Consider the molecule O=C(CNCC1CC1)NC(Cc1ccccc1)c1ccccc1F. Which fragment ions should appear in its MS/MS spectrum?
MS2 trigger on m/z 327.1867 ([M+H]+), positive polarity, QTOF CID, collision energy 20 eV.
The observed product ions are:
above 30% of base peak: 199.0924 [C14H12F+], 327.1869 [C20H24FN2O+]
5-30%: 75.0554 [C2H7N2O+], 84.0808 [C5H10N+], 129.1026 [C6H13N2O+], 216.1193 [C14H15FN+], 273.1399 [C16H18FN2O+]
below 5%: 253.1395
Collision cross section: 179.6
